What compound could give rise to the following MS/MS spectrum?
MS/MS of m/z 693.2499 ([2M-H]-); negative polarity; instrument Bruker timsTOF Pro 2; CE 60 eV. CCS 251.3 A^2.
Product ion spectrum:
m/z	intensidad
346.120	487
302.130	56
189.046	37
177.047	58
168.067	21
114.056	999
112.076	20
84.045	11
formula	C17H18FN3O4
name	1-{4-[3-(4-fluorophenyl)-1,2,4-oxadiazol-5-yl]butanoyl}pyrrolidine-3-carboxylic acid
smiles	O=C(O)C1CCN(C(=O)CCCc2nc(-c3ccc(F)cc3)no2)C1
